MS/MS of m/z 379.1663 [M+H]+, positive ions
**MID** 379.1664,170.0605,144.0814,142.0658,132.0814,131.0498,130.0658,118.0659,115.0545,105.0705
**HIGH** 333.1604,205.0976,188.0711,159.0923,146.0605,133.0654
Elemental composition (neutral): C22H22N2O4. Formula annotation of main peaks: 333.1604 C21H21N2O2+, 205.0976 C11H13N2O2+, 188.0711 C11H10NO2+, 159.0923 C10H11N2+, 146.0605 C9H8NO+, 133.0654 C9H9O+, 118.0659 C8H8N+, 105.0705 C8H9+. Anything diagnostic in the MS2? 159.0923 = tryptophan immonium; 130.0658 = indolylmethyl (quinolinium). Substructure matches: carboxylic acid, amide, benzene ring, indole. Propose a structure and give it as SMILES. O=C(CC1CCOc2ccccc21)NC(Cc1c[nH]c2ccccc12)C(=O)O. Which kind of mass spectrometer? Bruker timsTOF Pro 2. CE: 20/40/60 eV combined. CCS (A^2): 183.7.
